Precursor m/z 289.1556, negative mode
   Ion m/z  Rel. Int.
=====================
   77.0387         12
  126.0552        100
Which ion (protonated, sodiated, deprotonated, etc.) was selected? [M-H]-. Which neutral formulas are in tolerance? C16H22N2O3 (-0.6 ppm), C9H22N8OS (-2.9 ppm), C14H19FN6 (-9.1 ppm); 15 CHNOPSFCl formulas within 10 ppm. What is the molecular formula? C16H22N2O3. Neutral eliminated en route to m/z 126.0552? C10H13NO. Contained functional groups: carboxylic acid; amide; tertiary amine; benzene ring; pyrrolidine. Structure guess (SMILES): CC(c1ccccc1)N(C)C(=O)CN1CCC(C(=O)O)C1. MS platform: Bruker timsTOF Pro 2. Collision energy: 40 eV. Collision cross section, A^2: 193.4.
